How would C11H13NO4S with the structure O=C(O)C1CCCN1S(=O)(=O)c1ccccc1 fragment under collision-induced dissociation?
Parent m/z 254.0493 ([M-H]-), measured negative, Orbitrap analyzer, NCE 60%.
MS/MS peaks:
peak_mz: [63.962, 93.034, 141.001]
intensity: [100, 15, 45]
annotation: ["O2S-", null, "C6H5O2S-"]
